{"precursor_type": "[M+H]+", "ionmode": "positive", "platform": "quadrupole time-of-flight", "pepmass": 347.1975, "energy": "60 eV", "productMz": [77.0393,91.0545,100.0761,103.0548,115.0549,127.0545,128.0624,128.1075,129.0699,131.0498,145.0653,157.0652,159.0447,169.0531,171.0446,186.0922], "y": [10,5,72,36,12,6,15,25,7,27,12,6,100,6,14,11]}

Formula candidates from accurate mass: C19H26N2O4 (+2.8 ppm), C19H26F4O (-5.1 ppm), C9H28Cl2N10 (+7.7 ppm), C10H25F3N8S (+7.9 ppm), C15H28FN4O2P (-9.1 ppm); 39 CHNOPSFCl formulas within 10 ppm
Neutral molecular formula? C19H26N2O4
Substance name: 3-(ethoxymethyl)-N-[1-(morpholin-4-yl)propan-2-yl]-1-benzofuran-2-carboxamide
Structural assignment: CCOCc1c(C(=O)NC(C)CN2CCOCC2)oc2ccccc12
